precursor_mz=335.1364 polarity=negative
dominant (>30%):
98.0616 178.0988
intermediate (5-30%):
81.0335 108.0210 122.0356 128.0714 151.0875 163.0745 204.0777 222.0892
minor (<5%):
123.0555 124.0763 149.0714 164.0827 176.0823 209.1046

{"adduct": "[M-H]-", "neutral_mass": "336.1434", "formula": "C15H20N4O5", "fragments": "222.0892 C10H12N3O3-; 178.0988 C9H12N3O-; 98.0616 C5H8NO-", "groups": "carboxylic acid; amide; morpholine; pyrazole", "smiles": "O=C(Cn1cc(NC(=O)C2(C(=O)O)CCC2)cn1)N1CCOCC1", "instrument": "Bruker timsTOF Pro 2", "collision_energy": "40 eV", "ccs": "184.5"}
